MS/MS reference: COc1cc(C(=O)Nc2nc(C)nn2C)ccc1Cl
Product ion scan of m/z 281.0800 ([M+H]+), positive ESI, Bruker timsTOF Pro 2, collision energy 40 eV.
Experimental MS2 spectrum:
{"peaks": [[77.0385,35,"C6H5+"],[110.9997,28,"C6H4Cl+"],[113.0152,8,"C6H6Cl+"],[125.9871,24],[139.0621,6,"C5H7N4O+"],[141.0106,66,"C7H6ClO+"],[169.0057,100,"C8H6ClO2+"]]}
